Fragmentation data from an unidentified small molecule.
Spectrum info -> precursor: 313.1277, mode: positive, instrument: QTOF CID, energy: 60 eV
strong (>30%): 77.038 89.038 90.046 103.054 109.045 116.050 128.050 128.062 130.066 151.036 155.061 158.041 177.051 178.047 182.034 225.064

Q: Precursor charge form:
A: [M+H]+
Q: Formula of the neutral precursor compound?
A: C14H15F3N4O
Q: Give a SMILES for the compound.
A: CCNC(=O)NCc1ccc(-n2ccc(C(F)(F)F)n2)cc1
